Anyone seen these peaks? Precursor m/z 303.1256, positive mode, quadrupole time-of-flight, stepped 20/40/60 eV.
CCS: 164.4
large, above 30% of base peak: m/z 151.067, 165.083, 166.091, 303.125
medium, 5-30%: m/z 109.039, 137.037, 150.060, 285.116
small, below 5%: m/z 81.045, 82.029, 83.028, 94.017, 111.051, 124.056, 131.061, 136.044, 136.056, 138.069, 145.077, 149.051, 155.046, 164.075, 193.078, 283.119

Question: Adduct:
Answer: [M+H]+
Question: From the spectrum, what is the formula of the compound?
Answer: C15H15FN4O2
Question: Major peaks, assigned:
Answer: 285.116 C15H14FN4O+, 166.091 C9H11FN2+, 165.083 C9H10FN2+, 151.067 C8H8FN2+, 150.060 C8H7FN2+, 124.056 C7H7FN+, 109.039 C5H5N2O+, 81.045 C4H5N2+
Question: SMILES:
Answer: c1cc(OC)nnc1C(=O)N1CCN(C)c2ccc(F)cc21
